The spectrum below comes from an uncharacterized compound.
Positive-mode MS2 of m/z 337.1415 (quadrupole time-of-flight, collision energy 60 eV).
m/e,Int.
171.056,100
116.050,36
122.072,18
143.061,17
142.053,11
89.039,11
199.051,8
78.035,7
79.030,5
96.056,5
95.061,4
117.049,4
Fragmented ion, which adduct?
[M+H]+
Formula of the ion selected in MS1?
C17H17N6O2+
What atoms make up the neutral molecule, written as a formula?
C17H16N6O2
Which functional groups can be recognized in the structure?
amide; benzene ring
Structure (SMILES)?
O=C(NC1CCc2ncnn2C1)c1cccc(Oc2cnccn2)c1
